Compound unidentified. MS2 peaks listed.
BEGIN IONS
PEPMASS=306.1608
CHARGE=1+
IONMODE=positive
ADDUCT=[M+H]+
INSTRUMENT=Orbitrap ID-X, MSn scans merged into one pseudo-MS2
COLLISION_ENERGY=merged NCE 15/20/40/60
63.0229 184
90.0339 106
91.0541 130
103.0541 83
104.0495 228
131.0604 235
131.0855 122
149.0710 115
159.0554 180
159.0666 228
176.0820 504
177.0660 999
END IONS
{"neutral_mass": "305.1528", "fragments": "176.0820 C9H10N3O+; 159.0554 C9H7N2O+; 131.0604 C8H7N2+; 104.0495 C7H6N+; 91.0541 C7H7+", "formula": "C19H19N3O", "rdbe": "12", "groups": "amide, benzene ring, imidazole", "smiles": "c1cc(C(=O)NC2(c3ccccc3)CCC2)c2nc(C)[nH]c2c1"}
